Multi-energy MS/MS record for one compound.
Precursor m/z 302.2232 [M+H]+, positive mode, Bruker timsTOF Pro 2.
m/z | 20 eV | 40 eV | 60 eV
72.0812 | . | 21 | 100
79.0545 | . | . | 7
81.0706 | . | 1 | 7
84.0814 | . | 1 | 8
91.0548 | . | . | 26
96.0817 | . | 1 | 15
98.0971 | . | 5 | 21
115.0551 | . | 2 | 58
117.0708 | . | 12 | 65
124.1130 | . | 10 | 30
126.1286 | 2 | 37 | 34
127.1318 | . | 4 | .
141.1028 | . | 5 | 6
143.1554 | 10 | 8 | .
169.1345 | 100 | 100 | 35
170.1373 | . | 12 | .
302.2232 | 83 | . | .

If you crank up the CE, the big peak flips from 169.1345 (C9H17N2O+) to 72.0812 (C4H10N+).
{"fragments": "169.1345 C9H17N2O+; 143.1554 C8H19N2+; 126.1286 C8H16N+; 124.1130 C8H14N+; 117.0708 C9H9+; 115.0551 C9H7+; 98.0971 C6H12N+; 96.0817 C6H10N+", "formula": "C18H27N3O", "smiles": "CCN1CCCC(CNC(=O)NC2Cc3ccccc3C2)C1"}
